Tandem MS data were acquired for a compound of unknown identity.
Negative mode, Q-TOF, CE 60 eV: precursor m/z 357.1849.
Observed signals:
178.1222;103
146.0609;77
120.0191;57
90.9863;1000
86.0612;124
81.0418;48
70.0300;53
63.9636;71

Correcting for [M-H]-, the parent compound comes out at 357.1849 + 1.0073 = 358.1922 Da.
53 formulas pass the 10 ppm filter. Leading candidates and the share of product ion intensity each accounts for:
C17H30N2O4S -1.3 ppm, 97%
C16H28FN4O2P -3.4 ppm, 92%
C13H26N8O2S +6.2 ppm, 97%
On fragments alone C17H30N2O4S and C13H26N8O2S are a draw. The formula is C17H30N2O4S (-1.3 ppm, RDBE 4).
Subformula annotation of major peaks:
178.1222 C11H16NO-, loss of C6H13NO3S
90.9863 C2H3O2S-, loss of C15H26N2O2
86.0612 C4H8NO-, loss of C13H21NO3S
70.0300 C3H4NO-, loss of C14H25NO3S
63.9636 O2S-, loss of C17H29N2O2
Formula C17H30N2O4S - structure CCCC(=O)NCC1CCC(CNC(=O)C2CCCS2(=O)=O)CC1.
